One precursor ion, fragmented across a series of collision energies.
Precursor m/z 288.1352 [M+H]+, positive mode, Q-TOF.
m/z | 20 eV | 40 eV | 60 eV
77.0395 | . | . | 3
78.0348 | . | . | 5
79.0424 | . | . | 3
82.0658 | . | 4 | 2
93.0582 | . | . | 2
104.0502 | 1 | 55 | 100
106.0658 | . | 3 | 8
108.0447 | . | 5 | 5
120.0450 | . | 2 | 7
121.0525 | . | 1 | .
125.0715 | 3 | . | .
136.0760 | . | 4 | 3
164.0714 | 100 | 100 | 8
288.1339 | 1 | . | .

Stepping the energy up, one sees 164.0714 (C9H10NO2+) lose its lead to 104.0502 (C7H6N+).
formula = C15H17N3O3
smiles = COC(=O)C(Cc1ccncc1)NC(=O)c1cccn1C
